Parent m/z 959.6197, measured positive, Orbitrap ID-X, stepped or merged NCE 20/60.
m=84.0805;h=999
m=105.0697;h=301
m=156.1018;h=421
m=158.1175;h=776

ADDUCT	[M+NH4]+
FORMULA	C53H83NO13
PRECURSOR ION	C53H87N2O13+
DIAGNOSTIC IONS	84.0805 = tetrahydropyridinium (piperidine type)
RDBE	13
SMILES	C(=O)(C(=O)N1CCCCC1C(=O)OCC)C1(O)OC(CC(OC)C(C)=CC=CC=CC(C)CC(C)C(=O)C(OC)C(O)C(C)=CC(C)C(=O)C=CC(C)CC2CCC(O)C(OC)C2)CCC1C
NAME	Seco Rapamycin ethyl ester
